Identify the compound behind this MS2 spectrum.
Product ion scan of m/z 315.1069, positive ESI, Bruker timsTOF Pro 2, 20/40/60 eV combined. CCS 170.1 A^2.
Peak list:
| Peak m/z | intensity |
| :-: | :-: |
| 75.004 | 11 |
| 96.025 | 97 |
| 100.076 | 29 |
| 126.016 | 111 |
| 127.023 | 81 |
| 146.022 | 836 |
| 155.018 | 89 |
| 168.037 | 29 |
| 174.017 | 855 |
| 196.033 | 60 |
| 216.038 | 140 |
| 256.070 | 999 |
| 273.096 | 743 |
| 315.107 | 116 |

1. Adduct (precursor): [M+H]+
2. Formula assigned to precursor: C13H14F3N4O2+
3. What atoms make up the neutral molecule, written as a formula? C13H13F3N4O2
4. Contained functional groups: amide, pyridine, trifluoromethyl
5. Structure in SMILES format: CC(C)(NC(C)=O)c1noc(-c2ccc(C(F)(F)F)nc2)n1
